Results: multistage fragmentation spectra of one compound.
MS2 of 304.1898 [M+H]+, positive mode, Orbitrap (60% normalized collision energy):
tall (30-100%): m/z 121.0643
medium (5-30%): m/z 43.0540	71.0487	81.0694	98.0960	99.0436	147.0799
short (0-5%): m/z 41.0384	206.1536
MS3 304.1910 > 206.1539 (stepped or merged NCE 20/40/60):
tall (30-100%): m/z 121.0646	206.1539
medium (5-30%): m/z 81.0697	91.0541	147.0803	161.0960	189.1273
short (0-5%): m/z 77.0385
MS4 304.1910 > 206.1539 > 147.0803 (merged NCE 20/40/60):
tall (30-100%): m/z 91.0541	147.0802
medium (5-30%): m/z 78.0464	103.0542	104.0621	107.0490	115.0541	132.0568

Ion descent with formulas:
C18H26NO3+ -(C5H6O2)-> C13H20NO+ -(C3H9N)-> C10H11O+
1. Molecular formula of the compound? C18H25NO3
2. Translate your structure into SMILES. COc1ccc(C2CCCCN(C(=O)C3CCOC3)C2)cc1
